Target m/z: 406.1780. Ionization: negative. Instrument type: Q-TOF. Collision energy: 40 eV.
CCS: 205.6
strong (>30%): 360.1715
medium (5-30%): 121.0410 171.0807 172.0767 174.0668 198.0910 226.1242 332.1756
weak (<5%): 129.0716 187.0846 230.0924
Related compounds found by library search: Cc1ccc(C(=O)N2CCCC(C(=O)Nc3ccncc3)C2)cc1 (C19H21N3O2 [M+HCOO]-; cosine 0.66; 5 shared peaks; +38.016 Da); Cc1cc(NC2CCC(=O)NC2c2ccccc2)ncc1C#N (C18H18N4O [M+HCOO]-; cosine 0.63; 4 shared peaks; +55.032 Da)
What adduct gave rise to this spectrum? [M+HCOO]-
If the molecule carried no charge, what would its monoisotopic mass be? 361.1790
Which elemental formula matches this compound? C22H23N3O2
Which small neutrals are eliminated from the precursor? CH2O2 (formic acid from the adduct) to 360.1715
Elucidated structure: c1cnccc1C(=O)N1CCC(NC(=O)c2ccc3c(c2)CCC=C3)CC1
Annotated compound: N-[1-(pyridine-4-carbonyl)piperidin-4-yl]-7,8-dihydronaphthalene-2-carboxamide
